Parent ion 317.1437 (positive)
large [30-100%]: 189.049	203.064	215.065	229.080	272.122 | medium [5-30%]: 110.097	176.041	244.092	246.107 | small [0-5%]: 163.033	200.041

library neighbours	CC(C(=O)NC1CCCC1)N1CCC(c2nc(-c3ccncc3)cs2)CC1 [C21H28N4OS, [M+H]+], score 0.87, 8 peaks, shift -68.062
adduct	[M+H]+
neutral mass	316.1358
candidate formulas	C16H20N4OS (+2.0 ppm), C13H18F6N2 (-3.1 ppm), C10H25ClN4O3S (+9.0 ppm); 43 CHNOPSFCl formulas within 10 ppm
formula	C16H20N4OS
fragments	272.122 C15H18N3S+; 215.065 C12H11N2S+; 189.049 C10H9N2S+
smiles	c1(-c2ccncc2)csc(C2CCN(C(C)C(N)=O)CC2)n1
name	2-{4-[4-(pyridin-4-yl)-1,3-thiazol-2-yl]piperidin-1-yl}propanamide
instrument	Bruker timsTOF Pro 2
collision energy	40 eV
ccs	175.0
